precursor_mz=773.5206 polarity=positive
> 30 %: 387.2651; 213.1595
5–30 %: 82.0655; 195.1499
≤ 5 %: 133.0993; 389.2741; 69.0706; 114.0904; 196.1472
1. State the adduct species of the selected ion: [2M+H]+
2. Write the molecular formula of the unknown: C23H34N2O3
3. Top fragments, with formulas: 387.2651 C23H35N2O3+; 213.1595 C11H21N2O2+; 195.1499 C11H19N2O+; 133.0993 C10H13+; 82.0655 C5H8N+
4. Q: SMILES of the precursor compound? CC(C)C(CC(=O)N1CCC(O)(CNC(=O)C2(C)CCC2)C1)c1ccccc1
5. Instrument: Bruker timsTOF Pro 2
6. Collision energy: 20/40/60 eV combined
7. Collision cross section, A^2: 284.8
